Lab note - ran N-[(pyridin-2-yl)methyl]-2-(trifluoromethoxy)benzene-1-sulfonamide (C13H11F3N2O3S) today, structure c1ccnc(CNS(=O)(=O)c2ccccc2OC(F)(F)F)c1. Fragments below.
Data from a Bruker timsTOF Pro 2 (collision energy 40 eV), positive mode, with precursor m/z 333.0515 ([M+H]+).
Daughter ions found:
abundant (over 30%) at m/z 92.0498.
less abundant (5 to 30%) at m/z 111.0243, 107.0608, 106.0527, 95.0295, 80.0495, 65.0387.
low abundance (up to 5%) at m/z 158.0180.
